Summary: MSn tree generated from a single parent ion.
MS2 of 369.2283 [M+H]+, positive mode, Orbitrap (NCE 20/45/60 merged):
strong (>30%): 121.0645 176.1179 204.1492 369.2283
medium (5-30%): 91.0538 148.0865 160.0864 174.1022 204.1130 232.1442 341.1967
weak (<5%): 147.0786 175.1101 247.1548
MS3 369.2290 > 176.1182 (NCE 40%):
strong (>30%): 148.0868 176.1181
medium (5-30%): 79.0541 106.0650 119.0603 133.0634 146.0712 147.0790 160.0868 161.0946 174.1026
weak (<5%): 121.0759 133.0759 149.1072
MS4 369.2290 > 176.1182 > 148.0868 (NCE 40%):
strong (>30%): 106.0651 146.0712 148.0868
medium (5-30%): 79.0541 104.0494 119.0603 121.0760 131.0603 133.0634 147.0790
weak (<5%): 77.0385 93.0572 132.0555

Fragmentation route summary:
C21H29N4O2+ -(C11H15NO2)-> C10H14N3+ -(C2H4)-> C8H10N3+
formula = C21H28N4O2
smiles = CCN(CC)c1ncc2c(n1)CCC(C(=O)NCc1cccc(OC)c1)C2
name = 2-(DIETHYLAMINO)-N-[(3-METHOXYPHENYL)METHYL]-5,6,7,8-TETRAHYDROQUINAZOLINE-6-CARBOXAMIDE
